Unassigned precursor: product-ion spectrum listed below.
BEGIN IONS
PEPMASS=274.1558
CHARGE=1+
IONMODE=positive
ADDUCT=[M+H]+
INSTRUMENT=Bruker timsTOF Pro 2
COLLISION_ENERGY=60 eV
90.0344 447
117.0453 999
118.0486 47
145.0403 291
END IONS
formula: C15H19N3O2
smiles: CCC1(O)CCCN(C(=O)c2cc3cccnc3[nH]2)C1
name: 3-ethyl-1-{1H-pyrrolo[2,3-b]pyridine-2-carbonyl}piperidin-3-ol
